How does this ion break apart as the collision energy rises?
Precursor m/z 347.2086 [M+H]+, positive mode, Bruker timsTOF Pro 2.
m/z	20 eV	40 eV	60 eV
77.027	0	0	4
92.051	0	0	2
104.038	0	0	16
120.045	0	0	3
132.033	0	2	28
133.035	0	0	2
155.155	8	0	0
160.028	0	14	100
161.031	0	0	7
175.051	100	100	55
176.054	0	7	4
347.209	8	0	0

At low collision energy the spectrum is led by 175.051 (C9H7N2O2+); at high energy, 160.028 (C8H4N2O2+) takes over.
{"fragments": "175.051 C9H7N2O2+; 160.028 C8H4N2O2+; 132.033 C7H4N2O+; 104.038 C6H4N2+", "formula": "C18H26N4O3", "smiles": "COc1cccn2ncc(C(=O)N3CCN(CC(C)(C)O)CC3C)c12"}
